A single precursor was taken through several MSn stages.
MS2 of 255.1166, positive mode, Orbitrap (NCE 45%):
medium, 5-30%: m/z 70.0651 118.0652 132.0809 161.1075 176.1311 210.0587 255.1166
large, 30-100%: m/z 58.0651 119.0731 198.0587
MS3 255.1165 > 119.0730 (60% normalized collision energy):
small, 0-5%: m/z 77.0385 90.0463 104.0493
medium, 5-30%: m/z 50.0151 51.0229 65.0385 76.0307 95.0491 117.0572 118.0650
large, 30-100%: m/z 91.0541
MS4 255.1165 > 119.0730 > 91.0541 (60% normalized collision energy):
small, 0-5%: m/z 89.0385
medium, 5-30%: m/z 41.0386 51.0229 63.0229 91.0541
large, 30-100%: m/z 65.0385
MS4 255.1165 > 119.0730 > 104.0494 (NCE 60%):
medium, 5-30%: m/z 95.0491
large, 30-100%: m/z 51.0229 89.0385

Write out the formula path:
C12H19N2O2S+ -(C4H10NO2S)-> C8H9N+ -(CH2N)-> C7H7+
C12H19N2O2S+ -(C4H10NO2S)-> C8H9N+ -(CH3)-> C7H6N+
ADDUCT	[M+H]+
FORMULA	C12H18N2O2S
SMILES	CN1CCN(c2ccc(S(C)(=O)=O)cc2)CC1
